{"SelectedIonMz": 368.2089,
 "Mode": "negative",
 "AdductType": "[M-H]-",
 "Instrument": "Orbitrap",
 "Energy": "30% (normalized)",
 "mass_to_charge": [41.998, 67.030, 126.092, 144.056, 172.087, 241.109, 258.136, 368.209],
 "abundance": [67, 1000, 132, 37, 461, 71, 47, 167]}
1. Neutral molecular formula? C20H27N5O2
2. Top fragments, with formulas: 241.109 C13H13N4O-, 172.087 C10H10N3-, 126.092 C7H12NO-, 67.030 C3H3N2-, 41.998 CNO-
3. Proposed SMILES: CC(CC(=O)NCc1cccnc1-n1ccnc1)NC(=O)C1CCCCC1
